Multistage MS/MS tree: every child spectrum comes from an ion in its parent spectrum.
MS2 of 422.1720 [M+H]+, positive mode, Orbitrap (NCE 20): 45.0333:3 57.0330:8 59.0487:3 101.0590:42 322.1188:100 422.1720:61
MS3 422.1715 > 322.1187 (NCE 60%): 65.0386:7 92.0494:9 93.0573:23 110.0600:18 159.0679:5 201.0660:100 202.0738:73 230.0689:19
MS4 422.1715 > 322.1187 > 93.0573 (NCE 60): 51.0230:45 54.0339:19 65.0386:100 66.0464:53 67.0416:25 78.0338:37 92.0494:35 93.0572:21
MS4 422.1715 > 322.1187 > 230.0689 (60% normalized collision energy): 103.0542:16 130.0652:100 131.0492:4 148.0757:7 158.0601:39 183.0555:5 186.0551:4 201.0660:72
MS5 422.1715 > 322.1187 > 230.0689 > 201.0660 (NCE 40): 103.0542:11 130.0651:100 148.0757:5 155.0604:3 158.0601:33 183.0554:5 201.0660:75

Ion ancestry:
C23H24N3O5+ -(C5H8O2)-> C18H16N3O3+ -(C12H9N2O3)-> C6H7N+
C23H24N3O5+ -(C5H8O2)-> C18H16N3O3+ -(C6H6N)-> C12H10N2O3+ -(CHO)-> C11H9N2O2+
Empirical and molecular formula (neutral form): C23H23N3O5. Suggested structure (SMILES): O=c1nc(OCC2COCCO2)cc2n1CCc1cc(OCc3ccccn3)ccc1-2. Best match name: GPR84 antagonist 8.
